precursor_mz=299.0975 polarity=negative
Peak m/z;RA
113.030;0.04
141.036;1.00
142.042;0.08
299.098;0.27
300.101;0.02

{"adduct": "[M-H]-", "neutral_mass": "300.1045", "candidate_formulas": "C15H16N4OS (+1.0 ppm), C11H19ClF2N2O3 (-1.5 ppm), C13H21N2O2PS (-4.5 ppm), C14H21ClN2OS (-5.1 ppm), C11H22ClFN2O2S (-8.9 ppm); 41 CHNOPSFCl formulas within 10 ppm", "formula": "C15H16N4OS", "smiles": "CC(C)c1nc(SCc2ncc(-c3ccccc3)o2)n[nH]1", "instrument": "Bruker timsTOF Pro 2", "collision_energy": "20 eV", "ccs": "171.7"}
